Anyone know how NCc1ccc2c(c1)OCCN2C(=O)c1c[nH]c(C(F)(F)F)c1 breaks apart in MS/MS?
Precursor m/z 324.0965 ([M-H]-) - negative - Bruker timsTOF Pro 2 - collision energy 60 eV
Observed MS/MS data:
[118.0664,4%](C8H8N-) [131.0362,11%](C8H5NO-) [131.0390,11%] [133.0147,100%](C5H2F3N-) [137.0701,6%](C7H9N2O-) [145.0528,5%](C9H7NO-) [163.0879,32%](C9H11N2O-) [163.0950,5%]
